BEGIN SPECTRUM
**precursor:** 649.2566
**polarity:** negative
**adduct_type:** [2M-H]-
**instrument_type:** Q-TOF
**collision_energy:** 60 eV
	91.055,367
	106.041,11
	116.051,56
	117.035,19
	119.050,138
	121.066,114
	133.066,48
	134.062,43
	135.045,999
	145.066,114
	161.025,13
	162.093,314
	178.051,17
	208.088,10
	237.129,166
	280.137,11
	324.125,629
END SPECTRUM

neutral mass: 325.1314
formula: C19H19NO4
fragments: 324.125 C19H18NO4-; 135.045 C8H7O2-; 91.055 C7H7-
groups: carboxylic acid, amide, benzene ring
smiles: c12ccccc1OCC2C(C)NC(=O)Cc1cccc(C(=O)O)c1
